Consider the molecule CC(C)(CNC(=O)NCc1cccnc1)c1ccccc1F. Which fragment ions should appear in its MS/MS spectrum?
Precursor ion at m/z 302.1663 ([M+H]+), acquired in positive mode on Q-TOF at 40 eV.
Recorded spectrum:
	135.0560 / 100 C7H7N2O+
	92.0498 / 13 C6H6N+
	93.0576 / 12 C6H7N+
	109.0765 / 9 C6H9N2+
	107.0609 / 8 C6H7N2+
	109.0453 / 7 C7H6F+
Collision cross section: 169.6
